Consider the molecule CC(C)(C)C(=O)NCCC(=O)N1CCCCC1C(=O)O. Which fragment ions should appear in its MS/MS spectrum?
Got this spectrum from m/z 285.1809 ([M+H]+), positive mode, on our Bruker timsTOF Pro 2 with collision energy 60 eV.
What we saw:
strong (>30%): 84.081 [C5H10N+]
medium (5-30%): 72.044 [C3H6NO+] 128.071 [C6H10NO2+]
weak (<5%): 102.091 [C5H12NO+]
Collision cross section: 168.9
